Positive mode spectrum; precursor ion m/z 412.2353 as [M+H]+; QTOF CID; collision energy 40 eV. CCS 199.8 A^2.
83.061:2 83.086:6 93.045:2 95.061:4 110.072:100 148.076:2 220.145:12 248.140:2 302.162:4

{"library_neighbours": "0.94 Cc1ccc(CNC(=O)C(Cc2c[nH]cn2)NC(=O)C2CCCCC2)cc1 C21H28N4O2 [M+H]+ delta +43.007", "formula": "C22H29N5O3", "diagnostic_ions": "110.072 = histidine immonium", "smiles": "CNC(=O)c1cccc(CNC(=O)C(Cc2c[nH]cn2)NC(=O)C2CCCCC2)c1"}
